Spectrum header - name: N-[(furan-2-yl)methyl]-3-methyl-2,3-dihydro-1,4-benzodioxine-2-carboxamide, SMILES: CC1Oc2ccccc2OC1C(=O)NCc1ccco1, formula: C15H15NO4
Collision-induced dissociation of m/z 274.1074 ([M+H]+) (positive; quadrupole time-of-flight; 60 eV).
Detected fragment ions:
strong (>30%): 81.0337
medium (5-30%): 77.0383 109.0288 134.0361 149.0601
weak (<5%): 91.0545 103.0534 121.0283 148.0536
